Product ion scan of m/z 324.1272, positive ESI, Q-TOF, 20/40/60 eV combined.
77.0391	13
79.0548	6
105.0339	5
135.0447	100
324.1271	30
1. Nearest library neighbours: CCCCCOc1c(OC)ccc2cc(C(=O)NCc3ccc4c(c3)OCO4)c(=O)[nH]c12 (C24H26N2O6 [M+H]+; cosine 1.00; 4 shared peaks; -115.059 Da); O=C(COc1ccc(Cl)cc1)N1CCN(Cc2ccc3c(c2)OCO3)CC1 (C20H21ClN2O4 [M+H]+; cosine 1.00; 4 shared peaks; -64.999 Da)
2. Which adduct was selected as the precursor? [M+H]+
3. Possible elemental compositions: C9H21N7O2S2 (+0.3 ppm), C16H21NO4S (+2.5 ppm), C13H20ClF2N3O2 (-4.0 ppm), C9H18FN7O3S (+7.2 ppm); 44 CHNOPSFCl formulas within 10 ppm
4. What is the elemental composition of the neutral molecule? C16H21NO4S
5. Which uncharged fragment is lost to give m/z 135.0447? C8H15NO2S
6. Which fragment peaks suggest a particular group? 77.0391 = phenyl
7. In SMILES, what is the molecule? O=S1(=O)CCC2(CCCN(Cc3cccc4c3OCO4)C2)C1
